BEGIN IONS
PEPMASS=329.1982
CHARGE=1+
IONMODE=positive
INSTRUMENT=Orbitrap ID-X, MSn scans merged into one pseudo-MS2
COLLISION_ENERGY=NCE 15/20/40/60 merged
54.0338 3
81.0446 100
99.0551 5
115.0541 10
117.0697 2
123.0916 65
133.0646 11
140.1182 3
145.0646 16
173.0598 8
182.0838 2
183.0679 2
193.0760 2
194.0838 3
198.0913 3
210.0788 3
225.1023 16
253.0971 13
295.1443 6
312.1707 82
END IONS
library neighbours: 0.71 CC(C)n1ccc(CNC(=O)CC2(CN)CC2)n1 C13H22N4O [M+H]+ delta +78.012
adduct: [M+H]+
candidate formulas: C12H30Cl2N6 (+0.1 ppm), C16H29N2O3P (-2.0 ppm), C10H26ClFN8O (+2.2 ppm), C18H24N4O2 (+3.0 ppm); 14 CHNOPSFCl formulas within 5 ppm
formula: C18H24N4O2
fragments: 312.1707 C18H22N3O2+, 123.0916 C7H11N2+, 81.0446 C4H5N2+
smiles: COc1cccc2c1CCC2(N)C(=O)NCc1ccn(C(C)C)n1
name: 1-amino-4-methoxy-N-{[1-(propan-2-yl)-1H-pyrazol-3-yl]methyl}-2,3-dihydro-1H-indene-1-carboxamide
